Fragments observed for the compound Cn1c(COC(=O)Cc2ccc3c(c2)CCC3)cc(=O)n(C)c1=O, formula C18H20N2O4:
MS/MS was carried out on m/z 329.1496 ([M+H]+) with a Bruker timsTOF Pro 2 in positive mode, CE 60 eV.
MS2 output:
[84.0446,9]
[91.0546,86] C7H7+
[96.0445,7]
[103.0544,6] C8H7+
[105.0699,8] C8H9+
[114.0553,8]
[115.0544,33] C9H7+
[116.0620,50] C9H8+
[125.0713,83] C6H9N2O+
[127.0539,9] C10H7+
[128.0624,26] C10H8+
[129.0701,49] C10H9+
[131.0861,100] C10H11+
[141.0694,13] C11H9+
[142.0773,7] C11H10+
[143.0860,12] C11H11+
[154.0747,11] C7H10N2O2+
[157.1014,11]
[171.0766,33] C7H11N2O3+
[183.1044,8]
CCS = 172.1
